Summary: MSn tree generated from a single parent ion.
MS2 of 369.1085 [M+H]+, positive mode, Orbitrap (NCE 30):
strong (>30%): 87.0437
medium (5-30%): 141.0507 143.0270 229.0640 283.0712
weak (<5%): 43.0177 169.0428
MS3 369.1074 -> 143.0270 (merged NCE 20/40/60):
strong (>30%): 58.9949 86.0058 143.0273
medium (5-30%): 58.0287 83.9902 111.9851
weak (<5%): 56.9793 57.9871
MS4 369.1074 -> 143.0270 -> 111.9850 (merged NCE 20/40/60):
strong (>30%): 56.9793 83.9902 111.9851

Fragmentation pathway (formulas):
C17H19F2N2O3S+ -(C12H12F2O2)-> C5H7N2OS+ -(CH5N)-> C4H2NOS+
formula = C17H18F2N2O3S
smiles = CC(c1cc(F)ccc1F)N(C)C(=O)c1cnc(C2(C)OCCO2)s1
